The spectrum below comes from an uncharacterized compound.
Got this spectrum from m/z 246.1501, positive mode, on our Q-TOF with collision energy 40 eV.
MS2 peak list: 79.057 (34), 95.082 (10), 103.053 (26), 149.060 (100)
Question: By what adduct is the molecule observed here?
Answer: [M+H-H2O]+
Question: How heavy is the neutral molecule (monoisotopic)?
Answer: 263.1521
Question: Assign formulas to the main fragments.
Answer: 149.060 C9H9O2+; 103.053 C8H7+
Question: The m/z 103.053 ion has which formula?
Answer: C8H7+
Question: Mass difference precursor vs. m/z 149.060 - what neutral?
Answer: C6H11N
Question: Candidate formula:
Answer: C15H21NO3
Question: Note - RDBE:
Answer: 6
Question: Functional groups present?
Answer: alcohol, secondary amine, benzene ring
Question: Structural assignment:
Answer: C1CC(NCc2cccc3c2OCCO3)CCC1O
Question: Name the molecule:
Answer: 4-{[(2,3-dihydro-1,4-benzodioxin-5-yl)methyl]amino}cyclohexan-1-ol
